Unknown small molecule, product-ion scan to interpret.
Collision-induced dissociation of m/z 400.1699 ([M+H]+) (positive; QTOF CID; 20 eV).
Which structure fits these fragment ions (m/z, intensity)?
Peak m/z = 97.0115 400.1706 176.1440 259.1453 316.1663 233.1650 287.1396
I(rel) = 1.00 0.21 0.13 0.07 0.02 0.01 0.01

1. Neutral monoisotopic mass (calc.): 399.1617
2. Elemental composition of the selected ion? C21H26N3O3S+
3. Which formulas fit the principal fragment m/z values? 259.1453 C15H19N2O2+, 176.1440 C12H18N+, 97.0115 C5H5S+
4. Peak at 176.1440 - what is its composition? C12H18N+
5. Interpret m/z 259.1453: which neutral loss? C6H7NOS
6. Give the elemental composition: C21H25N3O3S
7. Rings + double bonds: 11
8. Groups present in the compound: amide, benzene ring, piperidine, thiophene
9. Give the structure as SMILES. O=C(NCC(=O)N1CCC(Cc2ccccc2)CC1)C(=O)NCc1cccs1
